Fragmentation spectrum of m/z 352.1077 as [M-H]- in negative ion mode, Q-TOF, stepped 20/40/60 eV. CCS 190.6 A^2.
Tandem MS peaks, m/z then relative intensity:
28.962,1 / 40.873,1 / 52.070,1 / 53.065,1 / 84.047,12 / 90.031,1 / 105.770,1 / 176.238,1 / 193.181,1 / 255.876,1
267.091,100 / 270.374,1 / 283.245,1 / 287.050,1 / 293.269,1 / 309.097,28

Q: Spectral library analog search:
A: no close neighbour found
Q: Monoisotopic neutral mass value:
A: 353.1142
Q: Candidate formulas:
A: C16H20ClN3O4 (+2.1 ppm), C14H19N5O4S (-2.3 ppm), C10H18F2N7O3P (-7.7 ppm), C11H22F3NO6S (+8.4 ppm), C10H19N5O9 (-9.3 ppm); 82 CHNOPSFCl formulas within 10 ppm
Q: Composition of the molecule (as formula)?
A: C16H20ClN3O4
Q: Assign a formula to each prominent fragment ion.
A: 267.091 C13H16ClN2O2-, 84.047 C4H6NO-
Q: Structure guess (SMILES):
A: CC(=O)N1CC(O)CC1C(=O)NC(C)(C(N)=O)c1cccc(Cl)c1
Q: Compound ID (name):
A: 2-{[(2R,4S)-1-acetyl-4-hydroxypyrrolidin-2-yl]formamido}-2-(3-chlorophenyl)propanamide
